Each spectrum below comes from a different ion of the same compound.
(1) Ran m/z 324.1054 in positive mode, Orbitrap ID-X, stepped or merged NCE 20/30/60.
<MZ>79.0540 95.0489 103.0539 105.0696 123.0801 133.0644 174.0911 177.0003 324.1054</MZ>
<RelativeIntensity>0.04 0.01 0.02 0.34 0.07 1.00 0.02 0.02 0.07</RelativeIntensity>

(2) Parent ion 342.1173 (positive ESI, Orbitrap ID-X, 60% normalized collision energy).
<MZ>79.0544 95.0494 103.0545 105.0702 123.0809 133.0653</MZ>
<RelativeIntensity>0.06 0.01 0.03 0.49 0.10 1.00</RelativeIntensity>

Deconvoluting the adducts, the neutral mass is 341.1087 from 324.1054 as [M+H-H2O]+, 341.1100 from 342.1173 as [M+H]+.
{"formula": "C19H19NO3S", "fragments": "from the [M+H-H2O]+ precursor, 133.0644 C9H9O+, 105.0696 C8H9+", "smiles": "Cc1ccc(C(=O)NCC(O)c2cc(-c3ccco3)cs2)c(C)c1"}
